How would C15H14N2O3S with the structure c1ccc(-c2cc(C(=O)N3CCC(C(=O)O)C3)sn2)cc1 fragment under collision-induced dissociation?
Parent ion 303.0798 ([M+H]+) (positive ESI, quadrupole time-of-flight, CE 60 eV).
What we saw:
strong (>30%): 70.0651 [C4H8N+] 77.0385 [C6H5+] 103.0545 116.0500 128.0500 130.0653 160.0215 [C9H6NS+] 162.0374 [C9H8NS+] 188.0166 [C10H6NOS+]
medium (5-30%): 104.0504 133.0106 135.0269
